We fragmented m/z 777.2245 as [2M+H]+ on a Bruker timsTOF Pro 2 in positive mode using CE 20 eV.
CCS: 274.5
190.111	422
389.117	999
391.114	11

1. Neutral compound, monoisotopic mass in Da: 388.1093
2. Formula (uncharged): C19H20N2O5S
3. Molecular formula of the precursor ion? C38H41N4O10S2+
4. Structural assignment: COC(=O)c1ccc(S(=O)(=O)N2CCCc3cccc(NC(C)=O)c32)cc1
